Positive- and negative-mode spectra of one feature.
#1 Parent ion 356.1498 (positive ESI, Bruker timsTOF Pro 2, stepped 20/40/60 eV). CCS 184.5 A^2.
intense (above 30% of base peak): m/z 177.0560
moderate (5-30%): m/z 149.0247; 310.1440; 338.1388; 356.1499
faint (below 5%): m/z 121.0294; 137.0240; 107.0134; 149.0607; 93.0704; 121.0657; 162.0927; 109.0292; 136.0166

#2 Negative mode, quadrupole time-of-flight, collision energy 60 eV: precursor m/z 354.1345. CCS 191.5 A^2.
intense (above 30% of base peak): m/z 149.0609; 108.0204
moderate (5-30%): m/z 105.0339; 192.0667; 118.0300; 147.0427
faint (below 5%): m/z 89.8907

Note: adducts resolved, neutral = 355.1425 from 356.1498 as [M+H]+; 355.1418 from 354.1345 as [M-H]-.
What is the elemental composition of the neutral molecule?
C20H21NO5
Main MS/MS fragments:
from the [M+H]+ precursor, 338.1388 C20H20NO4+; 310.1440 C19H20NO3+; 177.0560 C10H9O3+; 149.0247 C8H5O3+; 121.0294 C7H5O2+
SMILES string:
c12cc(C(=O)NCC(C)(C(=O)O)c3ccccc3)ccc1OCCCO2
